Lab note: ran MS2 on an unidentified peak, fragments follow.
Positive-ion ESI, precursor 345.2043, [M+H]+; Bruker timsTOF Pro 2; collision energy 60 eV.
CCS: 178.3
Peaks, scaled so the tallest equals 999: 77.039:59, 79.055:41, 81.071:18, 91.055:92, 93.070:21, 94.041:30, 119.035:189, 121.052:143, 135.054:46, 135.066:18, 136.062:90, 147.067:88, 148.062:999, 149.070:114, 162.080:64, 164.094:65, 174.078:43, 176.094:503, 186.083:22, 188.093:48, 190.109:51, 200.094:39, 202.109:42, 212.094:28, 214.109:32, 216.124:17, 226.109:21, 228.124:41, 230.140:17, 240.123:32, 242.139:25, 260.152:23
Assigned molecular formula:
C17H24N6O2
Candidate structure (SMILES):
CCn1cnc2c(N3CCC(C4OCCC4C(N)=O)CC3)ncnc21
